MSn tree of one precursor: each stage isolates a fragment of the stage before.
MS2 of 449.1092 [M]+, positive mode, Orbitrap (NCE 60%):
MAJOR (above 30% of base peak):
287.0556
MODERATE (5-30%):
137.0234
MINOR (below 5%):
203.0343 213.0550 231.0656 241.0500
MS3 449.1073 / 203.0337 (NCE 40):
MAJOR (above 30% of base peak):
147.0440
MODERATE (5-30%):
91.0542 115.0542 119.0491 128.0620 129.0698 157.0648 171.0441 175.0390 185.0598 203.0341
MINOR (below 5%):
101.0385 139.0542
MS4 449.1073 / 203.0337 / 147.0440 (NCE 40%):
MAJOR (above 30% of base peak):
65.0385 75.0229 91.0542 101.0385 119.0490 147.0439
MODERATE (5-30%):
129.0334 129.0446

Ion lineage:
C21H21O11+, minus C10H14O7 gives C11H7O4+, minus C2O2 gives C9H7O2+
FORMULA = C21H21O11+
CLASS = Flavonoid glycosides
NP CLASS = Shikimates and Phenylpropanoids; Flavonoids; Anthocyanidins
SMILES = OCC1OC(Oc2cc3c(O)cc(O)cc3[o+]c2-c2ccc(O)c(O)c2)C(O)C(O)C1O
REPORTED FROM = Vitis vinifera, Vaccinium myrtillus, among others
